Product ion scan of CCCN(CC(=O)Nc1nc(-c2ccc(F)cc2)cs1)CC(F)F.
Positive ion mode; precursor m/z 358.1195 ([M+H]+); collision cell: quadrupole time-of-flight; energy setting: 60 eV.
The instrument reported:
# > 30 %
94.047, 136.093
# 5–30 %
74.040, 108.062
